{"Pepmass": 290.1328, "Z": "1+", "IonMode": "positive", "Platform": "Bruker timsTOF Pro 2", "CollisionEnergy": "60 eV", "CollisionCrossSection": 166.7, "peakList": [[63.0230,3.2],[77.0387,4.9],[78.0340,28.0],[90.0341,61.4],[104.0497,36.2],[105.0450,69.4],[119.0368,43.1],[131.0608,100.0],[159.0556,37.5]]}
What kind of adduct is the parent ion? [M+H]+
Assigned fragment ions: 159.0556 C9H7N2O+; 131.0608 C8H7N2+; 78.0340 C5H4N+
What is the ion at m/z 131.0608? C8H7N2+
Mass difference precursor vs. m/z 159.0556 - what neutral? C6H13NS
Which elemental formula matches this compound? C15H19N3OS
Inferred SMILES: Cc1nc(C(=O)N2CCSC(C)(C)C2)c2ccccn12
